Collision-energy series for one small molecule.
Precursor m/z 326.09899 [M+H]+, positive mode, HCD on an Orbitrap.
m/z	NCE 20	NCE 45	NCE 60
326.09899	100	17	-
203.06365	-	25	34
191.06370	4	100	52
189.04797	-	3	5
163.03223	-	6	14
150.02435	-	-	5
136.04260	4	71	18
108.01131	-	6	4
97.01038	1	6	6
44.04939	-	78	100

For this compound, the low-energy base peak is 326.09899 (C14H20N3O2S2+) and the high-energy base peak is 44.04939 (C2H6N+).
Fragments: 203.06365 C11H11N2S+, 191.06370 C10H11N2S+, 163.03223 C8H7N2S+, 136.04260 C4H10NO2S+, 44.04939 C2H6N+
Formula: C14H19N3O2S2
Smiles: CCS(=O)(=O)NCCn1nc(-c2ccsc2)cc1C1CC1
